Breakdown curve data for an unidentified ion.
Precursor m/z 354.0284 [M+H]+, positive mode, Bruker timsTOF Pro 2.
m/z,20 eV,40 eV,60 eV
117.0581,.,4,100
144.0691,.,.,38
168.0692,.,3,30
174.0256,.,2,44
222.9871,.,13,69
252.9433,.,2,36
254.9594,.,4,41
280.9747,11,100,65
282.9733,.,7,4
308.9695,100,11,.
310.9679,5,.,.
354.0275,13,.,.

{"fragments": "308.9695 C12H10BrN2OS+; 280.9747 C11H10BrN2S+; 254.9594 C9H8BrN2S+; 252.9433 C9H6BrN2S+; 222.9871 C9H8BrN2+; 174.0256 C9H6N2S+; 144.0691 C9H8N2+", "formula": "C14H16BrN3OS", "smiles": "S(c1nccn1-c1ccc(Br)cc1)C(C)C(=O)N(C)C"}
